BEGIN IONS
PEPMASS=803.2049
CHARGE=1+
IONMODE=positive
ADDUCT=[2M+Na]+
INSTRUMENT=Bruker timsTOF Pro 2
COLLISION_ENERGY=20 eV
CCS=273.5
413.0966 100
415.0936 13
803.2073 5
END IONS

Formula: C19H22N2O3S2
Fragments: 413.0966 C19H22N2NaO3S2+
